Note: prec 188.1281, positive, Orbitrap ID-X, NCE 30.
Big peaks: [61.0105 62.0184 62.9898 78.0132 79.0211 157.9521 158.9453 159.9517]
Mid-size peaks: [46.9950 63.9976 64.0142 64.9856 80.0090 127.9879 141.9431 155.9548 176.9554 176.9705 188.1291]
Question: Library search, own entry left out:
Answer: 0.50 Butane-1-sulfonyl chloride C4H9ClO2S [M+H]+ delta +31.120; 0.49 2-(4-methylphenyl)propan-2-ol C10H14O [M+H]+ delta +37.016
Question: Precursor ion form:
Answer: [M+H-H2O]+
Question: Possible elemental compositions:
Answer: C9H19NO4 (-0.1 ppm)
Question: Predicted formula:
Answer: C9H19NO4
Question: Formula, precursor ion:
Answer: C9H18NO3+
Question: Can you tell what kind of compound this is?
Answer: Fatty amides
Question: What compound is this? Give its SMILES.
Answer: CC(C)(CO)C(O)C(=O)NCCCO
